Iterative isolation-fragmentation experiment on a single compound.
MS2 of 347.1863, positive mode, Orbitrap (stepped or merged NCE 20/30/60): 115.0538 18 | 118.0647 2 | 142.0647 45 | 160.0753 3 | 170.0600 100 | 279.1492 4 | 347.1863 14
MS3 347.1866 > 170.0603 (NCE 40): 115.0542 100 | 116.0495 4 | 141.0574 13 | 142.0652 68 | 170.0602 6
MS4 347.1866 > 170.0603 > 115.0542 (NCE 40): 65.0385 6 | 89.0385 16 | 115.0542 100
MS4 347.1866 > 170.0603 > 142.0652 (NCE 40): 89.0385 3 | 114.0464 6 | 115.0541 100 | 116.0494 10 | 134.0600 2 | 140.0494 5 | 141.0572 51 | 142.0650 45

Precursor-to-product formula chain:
C21H23N4O+ -(C10H15N3)-> C11H8NO+ -(C2HNO)-> C9H7+
C21H23N4O+ -(C10H15N3)-> C11H8NO+ -(CO)-> C10H8N+
Q: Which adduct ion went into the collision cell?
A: [M+H]+
Q: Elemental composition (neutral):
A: C21H22N4O
Q: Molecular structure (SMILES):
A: O=C(c1ccc(-n2cccc2)cc1)N1C2CCC1CC(n1cccn1)C2
